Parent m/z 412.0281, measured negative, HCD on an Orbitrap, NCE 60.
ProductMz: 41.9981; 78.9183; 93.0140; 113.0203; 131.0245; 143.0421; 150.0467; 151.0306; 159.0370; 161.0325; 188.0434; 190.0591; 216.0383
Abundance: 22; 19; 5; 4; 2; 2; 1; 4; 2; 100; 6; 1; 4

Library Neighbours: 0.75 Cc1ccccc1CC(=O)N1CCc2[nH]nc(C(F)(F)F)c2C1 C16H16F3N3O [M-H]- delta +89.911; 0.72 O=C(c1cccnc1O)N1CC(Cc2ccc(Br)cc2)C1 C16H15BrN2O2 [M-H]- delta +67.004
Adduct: [M-H]-
Formula: C17H15BrF3N3O
Fragments: 188.0434 C7H5F3N3-; 161.0325 C6H4F3N2-; 78.9183 Br-; 41.9981 CNO-
Smiles: O=C(N1CCc2[nH]nc(C(F)(F)F)c2C1)C1(c2ccc(Br)cc2)CC1
